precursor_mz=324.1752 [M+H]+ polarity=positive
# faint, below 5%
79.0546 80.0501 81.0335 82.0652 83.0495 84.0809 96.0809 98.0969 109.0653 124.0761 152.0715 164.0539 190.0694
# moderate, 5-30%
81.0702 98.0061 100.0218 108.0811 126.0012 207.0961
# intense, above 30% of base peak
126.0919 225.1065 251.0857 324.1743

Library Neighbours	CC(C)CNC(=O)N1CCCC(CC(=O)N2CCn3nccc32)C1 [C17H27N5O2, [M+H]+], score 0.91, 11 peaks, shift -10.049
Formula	C16H25N3O2S
Smiles	CC(C)CNC(=O)N1CCCC(CC(=O)Nc2ccsc2)C1
Instrument	Bruker timsTOF Pro 2
Collision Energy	stepped 20/40/60 eV
Ccs	183.5
